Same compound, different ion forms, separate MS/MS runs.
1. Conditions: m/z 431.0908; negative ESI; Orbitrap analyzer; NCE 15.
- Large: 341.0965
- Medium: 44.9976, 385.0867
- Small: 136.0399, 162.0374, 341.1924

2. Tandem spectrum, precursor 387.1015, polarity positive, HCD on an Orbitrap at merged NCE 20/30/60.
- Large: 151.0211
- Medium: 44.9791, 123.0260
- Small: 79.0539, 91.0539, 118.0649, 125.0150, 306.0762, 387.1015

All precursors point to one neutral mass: 386.0926 from 431.0908 as [M+HCOO]-, 386.0942 from 387.1015 as [M+H]+.
Neutral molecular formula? C19H18N2O5S. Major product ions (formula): from the [M+H]+ precursor, 151.0211 C8H7OS+, 123.0260 C7H7S+, 44.9791 CHS+. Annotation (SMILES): CSc1ccccc1C(=O)NCC1CN(c2ccc3c(c2)OCO3)C(=O)O1.
